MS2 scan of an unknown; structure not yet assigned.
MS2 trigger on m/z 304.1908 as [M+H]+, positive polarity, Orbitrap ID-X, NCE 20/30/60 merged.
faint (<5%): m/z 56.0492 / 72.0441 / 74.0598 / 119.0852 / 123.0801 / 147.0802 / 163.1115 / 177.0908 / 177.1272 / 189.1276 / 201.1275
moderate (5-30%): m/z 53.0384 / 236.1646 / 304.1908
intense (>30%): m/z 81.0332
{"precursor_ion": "C18H26NO3+", "formula": "C18H25NO3", "rdbe": "7", "smiles": "Cc1ccc(C(C)C)c(OCC(O)CNCc2ccco2)c1"}
